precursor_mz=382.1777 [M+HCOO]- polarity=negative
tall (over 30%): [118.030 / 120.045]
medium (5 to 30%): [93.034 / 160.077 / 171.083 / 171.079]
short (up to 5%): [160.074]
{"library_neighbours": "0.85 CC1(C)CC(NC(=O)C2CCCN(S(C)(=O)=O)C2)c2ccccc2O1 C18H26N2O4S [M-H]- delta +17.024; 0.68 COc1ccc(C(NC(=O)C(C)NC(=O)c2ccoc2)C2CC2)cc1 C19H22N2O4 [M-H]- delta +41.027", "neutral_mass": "337.1790", "formula": "C20H23N3O2", "fragments": "171.083 C12H11O-; 160.077 C10H10NO-; 120.045 C7H6NO-; 118.030 C7H4NO-; 93.034 C6H5O-", "groups": "urea, benzene ring, pyridine", "smiles": "c12ccccc1C(NC(=O)NC(C)c1cccnc1)CC1(CCC1)O2", "instrument": "Bruker timsTOF Pro 2", "collision_energy": "60 eV", "ccs": "197.8"}
